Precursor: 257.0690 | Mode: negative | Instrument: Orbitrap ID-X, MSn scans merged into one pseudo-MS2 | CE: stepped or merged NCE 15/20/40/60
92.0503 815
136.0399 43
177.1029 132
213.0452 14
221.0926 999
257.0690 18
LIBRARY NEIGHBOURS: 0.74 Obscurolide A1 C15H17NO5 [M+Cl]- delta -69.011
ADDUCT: [M+Cl]-
FORMULA: C11H14N2O3
PRECURSOR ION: C11H14ClN2O3-
FRAGMENTS: 221.0926 C11H13N2O3-, 177.1029 C10H13N2O-, 136.0399 C7H6NO2-, 92.0503 C6H6N-
NEUTRAL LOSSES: ClH (hydrogen chloride) to 221.0926
RDBE: 6
SMILES: CC(C)NC(=O)Nc1ccc(C(=O)O)cc1
